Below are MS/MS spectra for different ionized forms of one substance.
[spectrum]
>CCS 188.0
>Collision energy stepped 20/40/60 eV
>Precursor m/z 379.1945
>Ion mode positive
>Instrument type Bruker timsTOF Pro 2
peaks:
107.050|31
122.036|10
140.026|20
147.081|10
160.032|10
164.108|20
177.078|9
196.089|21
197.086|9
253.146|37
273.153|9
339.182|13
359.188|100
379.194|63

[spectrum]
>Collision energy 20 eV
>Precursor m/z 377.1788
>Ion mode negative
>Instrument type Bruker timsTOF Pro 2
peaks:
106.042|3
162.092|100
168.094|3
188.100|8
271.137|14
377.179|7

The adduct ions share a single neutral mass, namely 378.1872 from 379.1945 as [M+H]+; 378.1861 from 377.1788 as [M-H]-.
FORMULA: C19H24F2N4O2
FRAGMENTS: from the [M+H]+ precursor, 359.188 C19H24FN4O2+; 339.182 C19H23N4O2+; 273.153 C12H19F2N4O+; 160.032 C5H4F2N3O+
SMILES: CC(C)Cn1ncc(NC(=O)N2Cc3ccccc3OC(C)C2)c1C(F)F
